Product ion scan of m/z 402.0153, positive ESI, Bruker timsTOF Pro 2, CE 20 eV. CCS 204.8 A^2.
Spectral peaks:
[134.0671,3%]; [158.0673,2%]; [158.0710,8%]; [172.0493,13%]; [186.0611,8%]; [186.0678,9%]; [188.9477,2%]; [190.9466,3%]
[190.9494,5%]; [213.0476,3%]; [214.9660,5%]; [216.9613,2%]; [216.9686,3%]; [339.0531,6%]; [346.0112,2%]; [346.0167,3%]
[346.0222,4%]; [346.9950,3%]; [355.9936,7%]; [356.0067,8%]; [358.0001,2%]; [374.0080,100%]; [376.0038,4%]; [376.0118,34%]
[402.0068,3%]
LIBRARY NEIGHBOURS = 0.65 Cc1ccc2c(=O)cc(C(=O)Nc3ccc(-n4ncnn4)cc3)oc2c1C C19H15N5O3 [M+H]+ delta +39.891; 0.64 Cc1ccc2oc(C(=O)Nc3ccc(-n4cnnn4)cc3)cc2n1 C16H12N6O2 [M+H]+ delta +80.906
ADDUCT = [M+H]+
CANDIDATE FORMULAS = C18H6F3N3O3S (-0.4 ppm), C17H9Cl2N5O3 (-0.6 ppm), C16H6ClF2N7S (+4.6 ppm); 219 CHNOPSFCl formulas within 10 ppm
FORMULA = C17H9Cl2N5O3
FRAGMENTS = 356.0067 C16H8Cl2N5O+; 339.0531 C16H10ClN5O2+; 214.9660 C9H5Cl2O2+
SMILES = O=C(Nc1ccc(-n2ncnn2)cc1)c1cc(=O)c2cc(Cl)cc(Cl)c2o1
